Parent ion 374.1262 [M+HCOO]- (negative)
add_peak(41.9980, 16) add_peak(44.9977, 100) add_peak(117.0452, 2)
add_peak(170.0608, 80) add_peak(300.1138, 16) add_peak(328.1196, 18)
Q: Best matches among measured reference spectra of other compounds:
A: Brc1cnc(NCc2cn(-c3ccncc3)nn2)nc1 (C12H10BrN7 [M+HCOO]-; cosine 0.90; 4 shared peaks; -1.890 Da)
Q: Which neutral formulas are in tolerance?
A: C11H17ClFN9 (+0.2 ppm), C19H15N5O (+1.0 ppm), C15H20FNO6 (+1.6 ppm), C12H25Cl2N3O3 (+2.1 ppm); 23 CHNOPSFCl formulas within 5 ppm
Q: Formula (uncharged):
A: C19H15N5O
Q: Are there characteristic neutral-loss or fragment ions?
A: 41.9980 = cyanate
Q: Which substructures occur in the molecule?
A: amide, benzene ring, pyridine
Q: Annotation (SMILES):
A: O=C(NCc1cn(-c2cccnc2)nn1)c1cccc2ccccc12
Q: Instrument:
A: Orbitrap ID-X
Q: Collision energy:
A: stepped or merged NCE 15/20/60
